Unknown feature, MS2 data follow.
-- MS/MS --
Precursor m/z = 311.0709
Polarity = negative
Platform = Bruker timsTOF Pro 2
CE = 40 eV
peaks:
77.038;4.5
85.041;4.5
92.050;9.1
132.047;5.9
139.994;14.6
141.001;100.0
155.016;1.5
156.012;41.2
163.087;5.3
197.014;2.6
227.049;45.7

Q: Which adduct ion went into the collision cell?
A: [M-H]-
Q: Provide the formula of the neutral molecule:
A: C13H16N2O5S
Q: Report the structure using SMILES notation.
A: CN(C(=O)CNS(=O)(=O)c1ccc(C(=O)O)cc1)C1CC1
